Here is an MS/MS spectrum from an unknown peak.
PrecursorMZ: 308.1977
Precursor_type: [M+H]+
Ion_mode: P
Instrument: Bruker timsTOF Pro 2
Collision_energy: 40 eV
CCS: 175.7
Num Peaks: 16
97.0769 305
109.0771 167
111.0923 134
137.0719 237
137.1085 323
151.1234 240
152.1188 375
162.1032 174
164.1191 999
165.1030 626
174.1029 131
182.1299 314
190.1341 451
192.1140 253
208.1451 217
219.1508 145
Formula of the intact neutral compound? C16H25N3O3
Structure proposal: CCn1ccnc1C1OCCC1NC(=O)C(C)OCC1CC1
